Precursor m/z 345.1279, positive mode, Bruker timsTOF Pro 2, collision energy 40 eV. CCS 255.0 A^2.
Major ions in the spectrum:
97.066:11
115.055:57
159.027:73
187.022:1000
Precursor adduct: [M+H]+
Formula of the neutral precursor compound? C18H20N2O3S
Q: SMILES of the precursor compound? NC(=O)C1(CNC(=O)c2sccc2-c2ccccc2)CCOCC1
